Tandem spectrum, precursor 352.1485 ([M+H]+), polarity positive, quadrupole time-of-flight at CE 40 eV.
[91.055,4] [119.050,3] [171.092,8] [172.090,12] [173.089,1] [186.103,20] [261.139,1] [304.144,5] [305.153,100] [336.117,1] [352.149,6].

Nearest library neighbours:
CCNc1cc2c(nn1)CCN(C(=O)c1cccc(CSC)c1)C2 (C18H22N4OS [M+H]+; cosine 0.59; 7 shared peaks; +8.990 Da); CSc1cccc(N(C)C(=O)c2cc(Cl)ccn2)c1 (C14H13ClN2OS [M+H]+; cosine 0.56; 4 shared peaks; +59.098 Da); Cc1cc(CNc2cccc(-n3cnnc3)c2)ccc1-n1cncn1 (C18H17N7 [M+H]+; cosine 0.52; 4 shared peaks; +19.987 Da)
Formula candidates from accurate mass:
C20H21N3OS (+2.0 ppm), C14H24Cl2FN5 (+5.5 ppm), C14H26ClN3O3S (+8.2 ppm); 63 CHNOPSFCl formulas within 10 ppm
What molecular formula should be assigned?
C20H21N3OS
Inferred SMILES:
CSCc1ccc(C(=O)NC(C)c2ccc(-n3ccnc3)cc2)cc1
Can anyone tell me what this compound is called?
N-{1-[4-(1H-imidazol-1-yl)phenyl]ethyl}-4-[(methylsulfanyl)methyl]benzamide
